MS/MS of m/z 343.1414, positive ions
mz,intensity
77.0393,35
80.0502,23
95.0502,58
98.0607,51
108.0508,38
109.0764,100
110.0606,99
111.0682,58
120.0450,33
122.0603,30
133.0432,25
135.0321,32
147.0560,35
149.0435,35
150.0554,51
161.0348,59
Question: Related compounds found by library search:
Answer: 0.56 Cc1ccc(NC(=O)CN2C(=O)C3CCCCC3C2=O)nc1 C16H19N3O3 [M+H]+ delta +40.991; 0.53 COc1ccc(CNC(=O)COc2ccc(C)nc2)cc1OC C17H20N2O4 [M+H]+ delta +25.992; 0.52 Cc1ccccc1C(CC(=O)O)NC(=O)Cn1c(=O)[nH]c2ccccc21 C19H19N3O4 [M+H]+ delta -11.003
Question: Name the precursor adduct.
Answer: [M+H]+
Question: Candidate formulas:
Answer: C10H18N10O2S (+1.8 ppm), C17H18N4O4 (+3.9 ppm), C14H28ClFN2S2 (-7.4 ppm); 66 CHNOPSFCl formulas within 10 ppm
Question: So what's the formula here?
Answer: C17H18N4O4
Question: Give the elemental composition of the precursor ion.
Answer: C17H19N4O4+
Question: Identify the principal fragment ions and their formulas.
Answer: 161.0348 C8H5N2O2+; 109.0764 C6H9N2+; 95.0502 C6H7O+
Question: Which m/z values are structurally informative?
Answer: 77.0393 = phenyl
Question: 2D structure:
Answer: COc1ccc(-c2noc(Cn3cnc(C)c(C)c3=O)n2)c(OC)c1
Question: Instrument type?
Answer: Bruker timsTOF Pro 2
Question: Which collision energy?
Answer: 60 eV
Question: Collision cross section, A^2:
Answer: 189.8
